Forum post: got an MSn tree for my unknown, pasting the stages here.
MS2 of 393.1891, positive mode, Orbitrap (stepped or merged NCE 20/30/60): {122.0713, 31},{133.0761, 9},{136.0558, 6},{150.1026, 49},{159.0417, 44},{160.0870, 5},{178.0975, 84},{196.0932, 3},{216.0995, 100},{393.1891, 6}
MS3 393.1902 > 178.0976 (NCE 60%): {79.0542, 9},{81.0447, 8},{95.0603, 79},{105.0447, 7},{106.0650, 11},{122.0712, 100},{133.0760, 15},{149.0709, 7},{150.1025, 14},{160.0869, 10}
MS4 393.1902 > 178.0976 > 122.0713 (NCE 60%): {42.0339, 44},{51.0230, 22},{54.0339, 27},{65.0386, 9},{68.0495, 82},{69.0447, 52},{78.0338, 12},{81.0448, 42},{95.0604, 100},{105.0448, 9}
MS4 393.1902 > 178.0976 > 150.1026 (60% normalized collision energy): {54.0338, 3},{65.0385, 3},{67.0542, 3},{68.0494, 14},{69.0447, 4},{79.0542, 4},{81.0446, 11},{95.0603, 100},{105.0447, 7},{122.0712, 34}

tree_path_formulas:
C20H24F3N4O+ -(C11H12F3N)-> C9H12N3O+ -(C3H4O)-> C6H8N3+
C20H24F3N4O+ -(C11H12F3N)-> C9H12N3O+ -(CO)-> C8H12N3+
1. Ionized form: [M+H]+
2. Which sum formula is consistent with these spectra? C20H23F3N4O
3. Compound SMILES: NCC1CCCn2ncc(C(=O)N(Cc3ccccc3C(F)(F)F)C3CC3)c21
